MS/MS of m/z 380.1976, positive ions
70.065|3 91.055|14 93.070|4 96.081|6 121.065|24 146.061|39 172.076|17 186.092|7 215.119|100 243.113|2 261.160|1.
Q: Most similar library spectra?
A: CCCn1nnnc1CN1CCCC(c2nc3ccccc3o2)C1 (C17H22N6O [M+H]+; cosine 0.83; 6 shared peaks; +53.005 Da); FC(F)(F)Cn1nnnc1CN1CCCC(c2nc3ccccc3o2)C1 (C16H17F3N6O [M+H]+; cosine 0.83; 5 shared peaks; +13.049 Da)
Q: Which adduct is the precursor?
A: [M+H]+
Q: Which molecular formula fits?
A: C22H25N3O3
Q: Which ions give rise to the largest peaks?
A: 215.119 C13H15N2O+, 172.076 C11H10NO+, 146.061 C9H8NO+, 121.065 C8H9O+, 91.055 C7H7+
Q: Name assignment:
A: 2-[3-(1,3-benzoxazol-2-yl)piperidin-1-yl]-N-[(2-methoxyphenyl)methyl]acetamide
Q: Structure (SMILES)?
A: C1CC(c2nc3ccccc3o2)CN(CC(=O)NCc2ccccc2OC)C1
Q: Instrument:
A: Bruker timsTOF Pro 2
Q: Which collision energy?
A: 40 eV
Q: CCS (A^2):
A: 196.7
